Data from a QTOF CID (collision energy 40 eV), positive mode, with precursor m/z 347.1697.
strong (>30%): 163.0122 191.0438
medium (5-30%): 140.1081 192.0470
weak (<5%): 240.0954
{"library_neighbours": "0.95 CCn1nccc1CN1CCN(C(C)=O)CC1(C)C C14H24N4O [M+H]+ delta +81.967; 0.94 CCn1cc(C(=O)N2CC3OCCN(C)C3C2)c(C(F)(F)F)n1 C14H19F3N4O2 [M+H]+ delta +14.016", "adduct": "[M+H]+", "formula": "C15H21F3N4O2", "fragments": "191.0438 C7H6F3N2O+, 163.0122 C5H2F3N2O+, 140.1081 C8H14NO+", "smiles": "CCn1cc(C(=O)N2CCC3OCCN(C)C3C2)c(C(F)(F)F)n1", "name": "1-ethyl-4-{4-methyl-octahydro-2H-pyrido[4,3-b][1,4]oxazine-6-carbonyl}-3-(trifluoromethyl)-1H-pyrazole"}
